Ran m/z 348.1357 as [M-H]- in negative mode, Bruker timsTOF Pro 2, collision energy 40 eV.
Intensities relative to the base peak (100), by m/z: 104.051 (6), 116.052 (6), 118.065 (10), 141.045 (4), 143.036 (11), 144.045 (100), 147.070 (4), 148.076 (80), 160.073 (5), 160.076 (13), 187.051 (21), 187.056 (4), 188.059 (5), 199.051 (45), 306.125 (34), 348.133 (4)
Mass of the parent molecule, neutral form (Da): 349.1426. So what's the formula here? C20H19N3O3. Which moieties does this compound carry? amide, benzene ring. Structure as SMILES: CC(=O)Nc1ccc(CCNC(=O)c2ccc(-c3cnco3)cc2)cc1.
